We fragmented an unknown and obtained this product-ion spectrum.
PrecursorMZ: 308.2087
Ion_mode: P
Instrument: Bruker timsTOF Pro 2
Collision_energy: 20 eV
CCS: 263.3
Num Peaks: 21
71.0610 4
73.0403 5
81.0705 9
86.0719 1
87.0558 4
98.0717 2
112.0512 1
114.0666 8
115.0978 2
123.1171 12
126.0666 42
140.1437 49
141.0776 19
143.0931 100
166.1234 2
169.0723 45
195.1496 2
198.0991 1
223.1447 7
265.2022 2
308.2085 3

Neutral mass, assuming [M+H]+: 308.2087 - 1.0073 = 307.2014 Da.
My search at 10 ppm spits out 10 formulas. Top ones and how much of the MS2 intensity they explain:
C12H26FN5O3 -1.8 ppm, 56%
C15H25N5O2 +1.9 ppm, 93%
C12H29N5O2S -9.0 ppm, 56%
Top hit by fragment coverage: C15H25N5O2 [+1.9 ppm, RDBE 6]
Identify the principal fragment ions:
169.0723 C6H9N4O2+, loss of C9H17N
143.0931 C5H11N4O+, loss of C10H15NO
141.0776 C5H9N4O+, loss of C10H17NO
140.1437 C9H18N+, loss of C6H8N4O2
126.0666 C5H8N3O+, loss of C10H18N2O
Bond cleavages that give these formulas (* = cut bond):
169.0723 *C(=O)NCc1nc(N(C)C)no1
143.0931 *NCc1nc(N(C)C)no1
141.0776 *NCc1nc(N(C)C)no1
140.1437 *NC1CC1C1CCCCC1
Structure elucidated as CN(C)c1noc(CNC(=O)NC2CC2C2CCCCC2)n1; its formula is C15H25N5O2.
